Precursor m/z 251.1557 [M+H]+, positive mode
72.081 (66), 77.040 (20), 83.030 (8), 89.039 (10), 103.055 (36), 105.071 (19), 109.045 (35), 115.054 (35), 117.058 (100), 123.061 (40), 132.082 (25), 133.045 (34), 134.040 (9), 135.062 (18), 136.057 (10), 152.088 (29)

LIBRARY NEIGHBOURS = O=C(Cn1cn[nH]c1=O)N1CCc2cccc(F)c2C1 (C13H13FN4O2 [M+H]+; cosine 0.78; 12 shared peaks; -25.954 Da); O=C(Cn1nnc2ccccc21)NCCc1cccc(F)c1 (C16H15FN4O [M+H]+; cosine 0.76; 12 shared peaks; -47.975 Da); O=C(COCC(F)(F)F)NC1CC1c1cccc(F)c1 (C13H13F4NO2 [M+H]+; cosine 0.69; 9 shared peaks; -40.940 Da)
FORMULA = C14H19FN2O
FRAGMENTS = 152.088 C9H11FN+, 136.057 C8H7FN+, 135.062 C9H8F+, 133.045 C9H6F+, 123.061 C8H8F+, 115.054 C9H7+, 109.045 C7H6F+, 72.081 C4H10N+
SMILES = CC(C)C(N)C(=O)N1CCc2c(F)cccc2C1
INSTRUMENT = Bruker timsTOF Pro 2
COLLISION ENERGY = 60 eV
CCS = 159.1
